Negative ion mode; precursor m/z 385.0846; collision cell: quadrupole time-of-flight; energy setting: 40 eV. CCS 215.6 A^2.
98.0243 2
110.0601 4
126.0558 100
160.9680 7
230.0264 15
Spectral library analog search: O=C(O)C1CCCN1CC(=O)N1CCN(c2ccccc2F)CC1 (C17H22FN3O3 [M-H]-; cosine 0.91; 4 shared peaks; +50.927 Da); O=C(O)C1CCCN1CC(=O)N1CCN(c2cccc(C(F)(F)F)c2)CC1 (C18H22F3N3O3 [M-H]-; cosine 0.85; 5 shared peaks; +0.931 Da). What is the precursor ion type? [M-H]-. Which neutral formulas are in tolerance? C16H20Cl2N4O3 (+1.6 ppm), C28H12F2 (+3.0 ppm), C15H21ClF2O7 (-6.5 ppm), C15H11FN8O4 (+8.2 ppm); 184 CHNOPSFCl formulas within 10 ppm. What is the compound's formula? C16H20Cl2N4O3. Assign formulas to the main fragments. 230.0264 C9H10Cl2N3-; 160.9680 C5H3Cl2N2-; 126.0558 C6H8NO2-; 110.0601 C6H8NO-. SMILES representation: O=C(O)C1CCCN1CC(=O)N1CCN(c2ncc(Cl)cc2Cl)CC1. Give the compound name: (2R)-1-{2-[4-(3,5-dichloropyridin-2-yl)piperazin-1-yl]-2-oxoethyl}pyrrolidine-2-carboxylic acid.
